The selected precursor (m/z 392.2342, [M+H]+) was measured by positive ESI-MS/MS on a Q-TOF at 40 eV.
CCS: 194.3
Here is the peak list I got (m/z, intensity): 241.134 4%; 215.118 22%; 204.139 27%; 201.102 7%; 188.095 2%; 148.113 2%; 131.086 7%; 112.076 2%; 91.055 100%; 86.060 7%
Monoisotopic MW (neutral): 391.2260
Parent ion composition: C24H30N3O2+
Annotate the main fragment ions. 241.134 C15H17N2O+, 215.118 C13H15N2O+, 204.139 C13H18NO+, 201.102 C12H13N2O+, 131.086 C10H11+, 91.055 C7H7+, 86.060 C4H8NO+
Formula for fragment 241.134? C15H17N2O+
For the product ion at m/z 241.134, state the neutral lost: C9H13NO
Which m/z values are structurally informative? 91.055 = benzyl/tropylium
What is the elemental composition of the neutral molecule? C24H29N3O2
Unsaturation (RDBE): 12
Which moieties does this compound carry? tertiary amine, aniline nitrogen, benzene ring, morpholine
What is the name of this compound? N-[1-(4-benzylmorpholin-2-yl)ethyl]-4-methyl-3-(4-methyl-1,3-oxazol-2-yl)aniline
Structure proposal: Cc1coc(-c2cc(NC(C)C3CN(Cc4ccccc4)CCO3)ccc2C)n1
